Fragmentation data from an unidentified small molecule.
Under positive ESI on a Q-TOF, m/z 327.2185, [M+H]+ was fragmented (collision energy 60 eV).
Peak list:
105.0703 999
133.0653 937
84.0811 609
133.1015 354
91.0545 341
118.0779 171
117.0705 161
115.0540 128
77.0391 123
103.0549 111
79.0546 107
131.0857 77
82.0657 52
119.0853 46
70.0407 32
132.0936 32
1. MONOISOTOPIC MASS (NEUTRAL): 326.2107
2. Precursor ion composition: C19H27N4O+
3. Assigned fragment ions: 133.1015 C10H13+; 133.0653 C9H9O+; 118.0779 C9H10+; 117.0705 C9H9+; 115.0540 C9H7+; 105.0703 C8H9+; 91.0545 C7H7+; 84.0811 C5H10N+
4. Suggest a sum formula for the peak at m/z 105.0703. C8H9+
5. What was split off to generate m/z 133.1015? C9H14N4O
6. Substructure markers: 91.0545 = benzyl/tropylium; 84.0811 = tetrahydropyridinium (piperidine type); 77.0391 = phenyl
7. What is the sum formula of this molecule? C19H26N4O
8. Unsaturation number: 9
9. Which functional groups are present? amide, benzene ring, piperidine
10. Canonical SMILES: CC(C)c1ccc(CCC(=O)N2CCC(n3ccnn3)CC2)cc1
